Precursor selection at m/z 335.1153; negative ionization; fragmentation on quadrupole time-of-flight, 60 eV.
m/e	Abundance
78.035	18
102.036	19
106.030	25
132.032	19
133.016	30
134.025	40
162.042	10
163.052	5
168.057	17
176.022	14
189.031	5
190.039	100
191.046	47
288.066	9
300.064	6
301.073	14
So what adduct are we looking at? [M-H]-
Candidate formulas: C18H16N4O3 (+1.0 ppm), C11H22F2O9 (-1.8 ppm), C10H17FN6O6 (+9.6 ppm); 69 CHNOPSFCl formulas within 10 ppm
Formula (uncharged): C18H16N4O3
Q: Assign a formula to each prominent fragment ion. 301.073 C17H9N4O2-; 191.046 C9H7N2O3-; 189.031 C9H5N2O3-; 163.052 C8H7N2O2-; 162.042 C8H6N2O2-; 102.036 C7H4N-
Canonical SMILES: CNC(=O)c1cc(OC)ccc1NC(=O)c1cnc2ccccc2n1
Compound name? N-[4-methoxy-2-(methylcarbamoyl)phenyl]quinoxaline-2-carboxamide
